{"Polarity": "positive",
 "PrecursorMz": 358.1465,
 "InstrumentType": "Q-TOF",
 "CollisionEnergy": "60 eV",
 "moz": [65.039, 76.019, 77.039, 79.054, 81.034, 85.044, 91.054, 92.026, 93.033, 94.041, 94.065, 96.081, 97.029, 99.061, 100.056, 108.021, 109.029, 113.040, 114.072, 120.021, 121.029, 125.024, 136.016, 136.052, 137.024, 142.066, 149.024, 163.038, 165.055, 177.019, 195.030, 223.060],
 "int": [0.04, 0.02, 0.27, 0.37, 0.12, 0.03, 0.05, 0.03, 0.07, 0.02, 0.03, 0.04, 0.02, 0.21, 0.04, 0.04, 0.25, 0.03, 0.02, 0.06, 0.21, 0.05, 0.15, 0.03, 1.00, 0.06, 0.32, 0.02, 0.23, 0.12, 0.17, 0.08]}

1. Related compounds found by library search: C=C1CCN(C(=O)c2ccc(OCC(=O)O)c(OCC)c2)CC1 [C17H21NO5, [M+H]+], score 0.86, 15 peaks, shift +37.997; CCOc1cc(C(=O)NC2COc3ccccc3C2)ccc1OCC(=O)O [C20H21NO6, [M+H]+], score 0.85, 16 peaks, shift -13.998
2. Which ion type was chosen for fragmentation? [M+H]+
3. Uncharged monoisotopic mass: 357.1388
4. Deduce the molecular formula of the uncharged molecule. C17H21F2NO5
5. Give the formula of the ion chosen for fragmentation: C17H22F2NO5+
6. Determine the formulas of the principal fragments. 223.060 C11H11O5+; 195.030 C9H7O5+; 137.024 C7H5O3+; 121.029 C7H5O2+; 99.061 C6H8F+; 81.034 C5H5O+; 79.054 C6H7+; 77.039 C6H5+
7. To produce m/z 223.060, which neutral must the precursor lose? C6H11F2N
8. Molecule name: 2-[4-(4,4-difluoroazepane-1-carbonyl)-2-ethoxyphenoxy]acetic acid
9. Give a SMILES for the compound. CCOc1cc(C(=O)N2CCCC(F)(F)CC2)ccc1OCC(=O)O
